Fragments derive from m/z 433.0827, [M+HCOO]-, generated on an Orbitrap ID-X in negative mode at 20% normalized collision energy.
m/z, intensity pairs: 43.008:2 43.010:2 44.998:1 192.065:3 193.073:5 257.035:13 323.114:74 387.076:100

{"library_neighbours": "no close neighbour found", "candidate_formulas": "C17H16N4O5S (+0.9 ppm), C11H14F5N6O2P (+2.3 ppm), C16H20O9S (+4.4 ppm), C14H22F2O6S2 (+4.9 ppm); 97 CHNOPSFCl formulas within 5 ppm", "formula": "C17H16N4O5S", "fragments": "387.076 C17H15N4O5S-, 257.035 C8H9N4O4S-, 193.073 C8H9N4O2-", "smiles": "Cn1c(=O)c2c(nc(S(C)(=O)=O)n2C)n(CC#Cc2cccc(O)c2)c1=O"}
